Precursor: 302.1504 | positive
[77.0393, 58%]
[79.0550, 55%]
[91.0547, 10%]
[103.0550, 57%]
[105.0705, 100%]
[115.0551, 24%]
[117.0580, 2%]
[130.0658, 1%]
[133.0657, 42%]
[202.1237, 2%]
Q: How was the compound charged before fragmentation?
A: [M+H]+
Q: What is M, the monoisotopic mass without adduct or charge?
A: 301.1426
Q: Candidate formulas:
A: C16H19N3O3 (+1.6 ppm), C8H23N5O5S (+3.8 ppm), C14H24NO4P (-3.9 ppm), C12H23F3NO2P (+4.2 ppm), C14H18F3N3O (+9.7 ppm); 31 CHNOPSFCl formulas within 10 ppm
Q: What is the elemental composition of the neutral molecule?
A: C16H19N3O3
Q: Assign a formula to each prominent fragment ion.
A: 133.0657 C9H9O+, 105.0705 C8H9+, 103.0550 C8H7+, 79.0550 C6H7+, 77.0393 C6H5+
Q: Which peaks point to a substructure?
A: 91.0547 = benzyl/tropylium, 77.0393 = phenyl
Q: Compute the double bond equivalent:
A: 9
Q: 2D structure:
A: CCc1ccccc1C(=O)NC1COCC1Oc1cn[nH]c1
Q: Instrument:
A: Bruker timsTOF Pro 2
Q: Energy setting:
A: 60 eV
Q: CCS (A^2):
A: 168.5
